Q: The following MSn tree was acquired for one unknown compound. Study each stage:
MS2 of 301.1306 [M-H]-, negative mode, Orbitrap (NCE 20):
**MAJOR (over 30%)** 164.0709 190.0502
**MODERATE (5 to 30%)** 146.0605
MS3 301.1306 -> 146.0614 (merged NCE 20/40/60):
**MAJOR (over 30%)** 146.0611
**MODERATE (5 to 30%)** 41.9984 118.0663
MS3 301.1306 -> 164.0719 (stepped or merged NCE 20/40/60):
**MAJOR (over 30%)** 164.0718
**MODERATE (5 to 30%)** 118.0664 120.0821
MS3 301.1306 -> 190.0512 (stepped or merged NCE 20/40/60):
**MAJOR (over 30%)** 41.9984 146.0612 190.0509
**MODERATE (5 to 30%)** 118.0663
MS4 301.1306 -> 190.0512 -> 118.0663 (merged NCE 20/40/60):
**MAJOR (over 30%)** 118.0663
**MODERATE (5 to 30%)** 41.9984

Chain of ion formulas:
C15H17N4O3- -(C6H9N3O2)-> C9H8NO-
C15H17N4O3- -(C6H7N3O)-> C9H10NO2-
C15H17N4O3- -(C5H9N3)-> C10H8NO3- -(C2O3)-> C8H8N-
- Identify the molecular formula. C15H18N4O3
- Tentative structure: O=C(O)CCc1cccc(NC(=O)Nc2ccn(CC)n2)c1
